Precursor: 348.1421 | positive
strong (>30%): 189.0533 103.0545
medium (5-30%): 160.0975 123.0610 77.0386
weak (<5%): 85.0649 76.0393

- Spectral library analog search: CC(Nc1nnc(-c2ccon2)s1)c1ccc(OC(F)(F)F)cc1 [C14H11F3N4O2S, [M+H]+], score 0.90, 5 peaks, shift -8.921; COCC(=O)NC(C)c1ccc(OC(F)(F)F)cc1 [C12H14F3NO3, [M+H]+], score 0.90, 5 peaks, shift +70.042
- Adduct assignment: [M+H]+
- Calc. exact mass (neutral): 347.1344
- Candidate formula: C16H20F3NO4
- Formula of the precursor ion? C16H21F3NO4+
- Characteristic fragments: 77.0386 = phenyl
- Molecular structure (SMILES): CC(NC(=O)COCC1CCOC1)c1ccc(OC(F)(F)F)cc1
- MS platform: Bruker timsTOF Pro 2
- Which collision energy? 20/40/60 eV combined
- Collision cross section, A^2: 181.1
